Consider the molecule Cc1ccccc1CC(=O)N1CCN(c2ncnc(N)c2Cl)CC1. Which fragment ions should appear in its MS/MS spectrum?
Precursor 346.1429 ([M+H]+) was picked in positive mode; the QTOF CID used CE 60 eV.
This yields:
77.039, 18 C6H5+
79.055, 16 C6H7+
100.991, 5
103.055, 16 C8H7+
105.070, 100 C8H9+
109.064, 18
127.006, 7
144.033, 52
145.030, 9 C4H6ClN4+
171.044, 75 C6H8ClN4+
197.059, 4 C8H10ClN4+
214.086, 3 C8H13ClN5+
Collision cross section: 167.6
